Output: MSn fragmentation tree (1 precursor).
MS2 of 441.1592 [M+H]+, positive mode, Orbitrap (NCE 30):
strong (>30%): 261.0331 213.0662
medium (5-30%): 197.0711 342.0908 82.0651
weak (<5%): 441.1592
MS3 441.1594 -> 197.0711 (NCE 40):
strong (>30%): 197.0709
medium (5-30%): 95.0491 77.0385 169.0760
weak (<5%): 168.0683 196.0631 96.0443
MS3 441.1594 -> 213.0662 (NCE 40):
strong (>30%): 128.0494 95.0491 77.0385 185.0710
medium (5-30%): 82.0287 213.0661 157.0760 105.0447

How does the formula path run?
C22H25N4O4S+ -(C10H16N2O3S)-> C12H9N2O+
Which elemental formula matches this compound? C22H24N4O4S. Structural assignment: O=C1CCCCN1C1CCN(S(=O)(=O)c2cnc3onc(-c4ccccc4)c3c2)CC1.
